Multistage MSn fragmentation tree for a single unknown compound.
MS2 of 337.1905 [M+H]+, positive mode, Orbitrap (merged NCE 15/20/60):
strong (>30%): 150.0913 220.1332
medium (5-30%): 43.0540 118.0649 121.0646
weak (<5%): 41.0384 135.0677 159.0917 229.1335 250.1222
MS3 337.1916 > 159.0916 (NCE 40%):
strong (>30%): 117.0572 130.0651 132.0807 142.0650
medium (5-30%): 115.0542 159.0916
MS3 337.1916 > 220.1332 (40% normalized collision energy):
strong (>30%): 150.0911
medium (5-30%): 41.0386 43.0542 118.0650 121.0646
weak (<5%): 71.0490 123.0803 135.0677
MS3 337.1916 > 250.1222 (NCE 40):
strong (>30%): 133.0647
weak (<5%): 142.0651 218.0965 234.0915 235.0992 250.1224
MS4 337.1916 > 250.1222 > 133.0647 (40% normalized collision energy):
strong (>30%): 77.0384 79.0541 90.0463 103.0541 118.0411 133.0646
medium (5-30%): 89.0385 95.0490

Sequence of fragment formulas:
C21H25N2O2+ -(C11H14O2)-> C10H11N2+
C21H25N2O2+ -(C8H7N)-> C13H18NO2+
C21H25N2O2+ -(C4H9NO)-> C17H16NO+ -(C8H7N)-> C9H9O+
Identify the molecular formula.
C21H24N2O2
Tentative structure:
c12ccccc1c(C(CNC(=O)C(C)C)c1ccc(OC)cc1)c[nH]2
